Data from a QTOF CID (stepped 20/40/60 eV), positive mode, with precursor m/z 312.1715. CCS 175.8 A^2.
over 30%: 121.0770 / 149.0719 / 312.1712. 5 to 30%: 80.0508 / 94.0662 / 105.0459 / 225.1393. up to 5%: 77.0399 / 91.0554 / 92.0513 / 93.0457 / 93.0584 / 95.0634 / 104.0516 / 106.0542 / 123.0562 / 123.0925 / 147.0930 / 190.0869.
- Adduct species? [M+H]+
- Monoisotopic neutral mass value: 311.1634
- Candidate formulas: C12H27Cl2N5 (-0.4 ppm), C18H21N3O2 (+2.7 ppm), C10H25N5O4S (+4.8 ppm), C13H27FNO4P (-6.3 ppm), C11H18FN9O (+7.7 ppm); 25 CHNOPSFCl formulas within 10 ppm
- From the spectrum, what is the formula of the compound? C18H21N3O2
- Marker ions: 91.0554 = benzyl/tropylium
- rdbe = 10
- Molecular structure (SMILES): Cn1ncc(C(=O)N2CCOC(c3ccccc3)C2)c1C1CC1
